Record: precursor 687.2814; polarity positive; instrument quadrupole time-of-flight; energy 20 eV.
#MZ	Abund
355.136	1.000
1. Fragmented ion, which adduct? [2M+Na]+
2. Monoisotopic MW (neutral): 332.1460
3. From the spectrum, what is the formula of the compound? C14H19F3N4O2
4. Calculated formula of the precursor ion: C28H38F6N8NaO4+
